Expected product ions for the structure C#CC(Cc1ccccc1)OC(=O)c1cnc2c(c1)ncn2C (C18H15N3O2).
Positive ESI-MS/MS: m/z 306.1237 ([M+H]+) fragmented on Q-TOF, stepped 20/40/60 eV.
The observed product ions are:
306.125:23 178.063:100 134.072:11 132.056:20 128.063:3 93.045:4
